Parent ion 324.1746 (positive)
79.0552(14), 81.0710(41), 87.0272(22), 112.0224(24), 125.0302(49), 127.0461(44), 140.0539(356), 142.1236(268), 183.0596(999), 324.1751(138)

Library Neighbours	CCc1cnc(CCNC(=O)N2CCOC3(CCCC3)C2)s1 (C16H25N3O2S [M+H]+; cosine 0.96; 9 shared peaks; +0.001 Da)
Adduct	[M+H]+
Candidate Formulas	C9H25N9S2 (-0.3 ppm), C16H25N3O2S (+1.8 ppm), C15H27ClFNO3 (+3.0 ppm), C13H23F2N3O4 (+5.1 ppm); 27 CHNOPSFCl formulas within 10 ppm
Formula	C16H25N3O2S
Precursor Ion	C16H26N3O2S+
Groups	urea; thiazole
Smiles	CCc1cnc(CCNC(=O)N2CCOCC3(CCC3)C2)s1
Name	N-[2-(5-ethyl-1,3-thiazol-2-yl)ethyl]-6-oxa-9-azaspiro[3.6]decane-9-carboxamide
Instrument	Bruker timsTOF Pro 2
Collision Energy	stepped 20/40/60 eV
Ccs	178.5
